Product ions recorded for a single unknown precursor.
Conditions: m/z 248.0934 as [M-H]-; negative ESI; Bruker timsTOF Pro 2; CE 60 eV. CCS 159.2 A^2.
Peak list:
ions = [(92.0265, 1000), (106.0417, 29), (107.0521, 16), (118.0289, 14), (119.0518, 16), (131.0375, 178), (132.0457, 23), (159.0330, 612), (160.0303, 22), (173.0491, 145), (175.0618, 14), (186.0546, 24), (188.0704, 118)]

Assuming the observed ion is [M-H]-, M is 248.0934 + 1.0073 = 249.1007 Da.
Candidate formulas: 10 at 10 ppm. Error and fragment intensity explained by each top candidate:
C13H15NO4 +2.3 ppm, 98%
C10H16FNO5 -2.3 ppm, 98%
C7H16N5O3P +6.4 ppm, 98%
Fragment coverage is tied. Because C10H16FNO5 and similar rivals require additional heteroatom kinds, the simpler C13H15NO4 is chosen (+2.3 ppm; RDBE 7).
Here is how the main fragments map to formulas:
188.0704 C11H10NO2-, loss of acetic acid (C2H4O2)
173.0491 C10H7NO2-, loss of C3H7O2
159.0330 C9H5NO2-, loss of C4H9O2
131.0375 C8H5NO-, loss of C5H9O3
92.0265 C6H4O-, loss of C7H10NO3
Bond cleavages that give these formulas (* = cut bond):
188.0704 *C1(NC(=O)c2cccc(OC)c2)CC1
173.0491 *Oc1cccc(C(=O)NC2(*)CC2)c1
92.0265 *Oc1cccc(*)c1
Match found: C13H15NO4 / COc1cccc(C(=O)NC2(CC(=O)O)CC2)c1
